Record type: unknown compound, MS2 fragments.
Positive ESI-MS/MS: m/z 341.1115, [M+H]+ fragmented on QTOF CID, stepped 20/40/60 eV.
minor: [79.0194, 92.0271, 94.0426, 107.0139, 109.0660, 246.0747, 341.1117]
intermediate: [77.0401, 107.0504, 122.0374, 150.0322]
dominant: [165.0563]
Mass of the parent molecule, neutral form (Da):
340.1035
Determine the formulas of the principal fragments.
165.0563 C9H9O3+
m/z 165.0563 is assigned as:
C9H9O3+
Assigned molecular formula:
C16H15F3N2O3
Best-matching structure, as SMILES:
COc1ccc(OC)c(C(=O)N(CC(F)(F)F)c2ccccn2)c1
